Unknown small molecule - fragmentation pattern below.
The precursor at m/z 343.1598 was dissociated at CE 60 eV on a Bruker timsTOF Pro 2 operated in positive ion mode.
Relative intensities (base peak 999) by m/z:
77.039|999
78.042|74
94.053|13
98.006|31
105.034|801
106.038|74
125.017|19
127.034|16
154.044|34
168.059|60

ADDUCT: [M+H]+
FORMULA: C18H22N4OS
SMILES: CSc1cncc(N2CCCC(CNC(=O)c3ccccc3)C2)n1
